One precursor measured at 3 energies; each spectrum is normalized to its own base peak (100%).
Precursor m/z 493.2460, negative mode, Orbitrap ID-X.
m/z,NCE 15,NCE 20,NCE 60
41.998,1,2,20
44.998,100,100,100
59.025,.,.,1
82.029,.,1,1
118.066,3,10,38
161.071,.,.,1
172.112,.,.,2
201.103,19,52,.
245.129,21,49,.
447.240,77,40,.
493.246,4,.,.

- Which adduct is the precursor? [M+HCOO]-
- Assign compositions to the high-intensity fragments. 447.240 C26H31N4O3-; 245.129 C14H17N2O2-; 201.103 C12H13N2O-; 118.066 C8H8N-; 41.998 CNO-
- Suggest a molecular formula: C26H32N4O3
- Proposed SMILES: CC(NC(=O)N1CC(c2ccccc2)C2COCCC21)c1ccc(NC(=O)NC2CC2)cc1
